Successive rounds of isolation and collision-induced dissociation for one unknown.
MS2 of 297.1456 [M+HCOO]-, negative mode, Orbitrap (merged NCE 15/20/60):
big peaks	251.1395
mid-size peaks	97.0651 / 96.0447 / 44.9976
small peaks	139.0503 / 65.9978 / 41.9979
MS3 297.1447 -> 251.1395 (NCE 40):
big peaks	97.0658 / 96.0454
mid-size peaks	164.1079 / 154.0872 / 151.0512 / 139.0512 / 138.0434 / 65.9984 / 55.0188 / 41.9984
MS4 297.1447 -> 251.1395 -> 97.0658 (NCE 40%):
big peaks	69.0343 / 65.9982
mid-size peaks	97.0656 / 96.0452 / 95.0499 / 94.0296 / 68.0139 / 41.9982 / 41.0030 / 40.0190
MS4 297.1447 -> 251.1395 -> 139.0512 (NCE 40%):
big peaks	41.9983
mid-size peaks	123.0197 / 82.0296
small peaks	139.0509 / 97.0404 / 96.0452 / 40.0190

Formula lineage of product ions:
C14H21N2O5- -(CH2O2)-> C13H19N2O3- -(C7H10N2O2)-> C6H9O-
C14H21N2O5- -(CH2O2)-> C13H19N2O3- -(C7H12O)-> C6H7N2O2-
What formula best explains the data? C13H20N2O3
Best-matching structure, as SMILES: Cc1noc(C)c1C(=O)NCC1(CO)CCCC1
